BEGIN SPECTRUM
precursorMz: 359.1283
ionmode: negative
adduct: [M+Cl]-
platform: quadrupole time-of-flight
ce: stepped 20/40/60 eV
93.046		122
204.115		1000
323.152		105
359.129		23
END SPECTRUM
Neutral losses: ClH (hydrogen chloride) to 323.152
Determine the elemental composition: C18H20N4O2
Structure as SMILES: O=C(Nc1cccnc1)C1CCCN(C(=O)Nc2ccccc2)C1
